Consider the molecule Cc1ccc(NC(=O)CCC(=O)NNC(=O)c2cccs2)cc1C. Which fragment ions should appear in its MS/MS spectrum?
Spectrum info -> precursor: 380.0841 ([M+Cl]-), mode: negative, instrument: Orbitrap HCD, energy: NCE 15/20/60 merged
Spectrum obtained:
344.1074,1.000 [C17H18N3O3S-] 141.0121,0.238 98.0241,0.165 [C4H4NO2-] 174.0916,0.149 [C11H12NO-]
57.0088,0.067 [CHN2O-] 202.0865,0.063 [C12H12NO2-] 223.0178,0.052 [C9H7N2O3S-] 41.9980,0.045 [CNO-]
120.0812,0.027
